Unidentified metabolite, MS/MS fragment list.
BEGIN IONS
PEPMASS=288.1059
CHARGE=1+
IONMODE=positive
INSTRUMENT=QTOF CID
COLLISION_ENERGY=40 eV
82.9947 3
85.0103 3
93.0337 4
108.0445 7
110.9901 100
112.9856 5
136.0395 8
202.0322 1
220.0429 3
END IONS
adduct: [M+H]+
formula: C16H17NO2S
smiles: O=C(Nc1cccc(OC2CCCC2)c1)c1ccsc1
name: N-[3-(cyclopentyloxy)phenyl]thiophene-3-carboxamide
